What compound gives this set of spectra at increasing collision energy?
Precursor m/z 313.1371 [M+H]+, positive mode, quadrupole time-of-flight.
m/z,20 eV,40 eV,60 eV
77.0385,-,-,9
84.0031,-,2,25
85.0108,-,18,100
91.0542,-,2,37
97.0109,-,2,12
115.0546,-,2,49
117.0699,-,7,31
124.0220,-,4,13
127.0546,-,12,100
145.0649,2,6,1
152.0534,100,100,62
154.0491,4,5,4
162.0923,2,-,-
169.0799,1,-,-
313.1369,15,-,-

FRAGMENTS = 152.0534 C8H10NS+; 127.0546 C10H7+; 124.0220 C6H6NS+; 117.0699 C9H9+; 115.0546 C9H7+; 97.0109 C5H5S+; 91.0542 C7H7+
FORMULA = C18H20N2OS
SMILES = CC(NC(=O)C1CC1c1ccccc1)c1csc(C2CC2)n1
